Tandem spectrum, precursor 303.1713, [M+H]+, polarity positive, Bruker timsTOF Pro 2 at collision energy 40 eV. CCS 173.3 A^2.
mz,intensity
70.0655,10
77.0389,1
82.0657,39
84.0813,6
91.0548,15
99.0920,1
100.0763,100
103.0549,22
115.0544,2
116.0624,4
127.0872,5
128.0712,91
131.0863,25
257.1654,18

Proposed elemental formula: C17H22N2O3. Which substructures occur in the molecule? carboxylic acid, amide, tertiary amine, benzene ring, pyrrolidine. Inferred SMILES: O=C(CN1CCCC1C(=O)O)NCC1(c2ccccc2)CC1. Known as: 1-({[(1-phenylcyclopropyl)methyl]carbamoyl}methyl)pyrrolidine-2-carboxylic acid.
